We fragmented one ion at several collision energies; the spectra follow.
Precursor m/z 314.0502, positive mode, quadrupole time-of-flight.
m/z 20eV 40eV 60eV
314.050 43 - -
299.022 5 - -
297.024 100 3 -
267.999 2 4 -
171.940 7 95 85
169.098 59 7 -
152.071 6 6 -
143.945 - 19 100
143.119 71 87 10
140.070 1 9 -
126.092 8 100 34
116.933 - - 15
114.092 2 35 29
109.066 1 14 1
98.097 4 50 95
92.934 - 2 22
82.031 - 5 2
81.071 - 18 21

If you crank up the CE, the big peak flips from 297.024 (C12H14BrN2O2+) to 143.945 (C4H3BrN+).
- Adduct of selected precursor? [M+H]+
- Exercise: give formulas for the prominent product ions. 297.024 C12H14BrN2O2+; 171.940 C5H3BrNO+; 169.098 C8H13N2O2+; 143.945 C4H3BrN+; 143.119 C7H15N2O+; 126.092 C7H12NO+; 114.092 C6H12NO+; 109.066 C7H9O+
- Formula: C12H16BrN3O2
- Can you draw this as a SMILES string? N1(C(=O)c2cc(Br)c[nH]2)CC(C(N)=O)CCC1C
